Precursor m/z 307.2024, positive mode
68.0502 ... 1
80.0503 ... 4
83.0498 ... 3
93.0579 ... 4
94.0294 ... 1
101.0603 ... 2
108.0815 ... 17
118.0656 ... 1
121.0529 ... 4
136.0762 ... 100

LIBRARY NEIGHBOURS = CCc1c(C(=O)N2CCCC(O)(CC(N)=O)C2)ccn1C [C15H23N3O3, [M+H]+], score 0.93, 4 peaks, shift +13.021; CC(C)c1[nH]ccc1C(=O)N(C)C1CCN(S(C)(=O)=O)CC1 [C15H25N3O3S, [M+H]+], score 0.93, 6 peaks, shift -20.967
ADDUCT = [M+H]+
CANDIDATE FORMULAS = C17H26N2O3 (+2.6 ppm), C16H31ClO3 (-3.4 ppm), C10H23FN8O2 (+7.6 ppm), C17H29ClF2 (+8.3 ppm), C14H30N2O3S (-8.5 ppm); 14 CHNOPSFCl formulas within 10 ppm
FORMULA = C17H26N2O3
FRAGMENTS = 136.0762 C8H10NO+; 121.0529 C7H7NO+; 108.0815 C7H10N+; 93.0579 C6H7N+; 80.0503 C5H6N+
SMILES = CCC1CN(C(=O)c2cc[nH]c2C(C)C)CC2(CCOC2)O1
NAME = 7-ethyl-9-[2-(propan-2-yl)-1H-pyrrole-3-carbonyl]-2,6-dioxa-9-azaspiro[4.5]decane
INSTRUMENT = Bruker timsTOF Pro 2
COLLISION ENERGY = 40 eV
CCS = 174.6
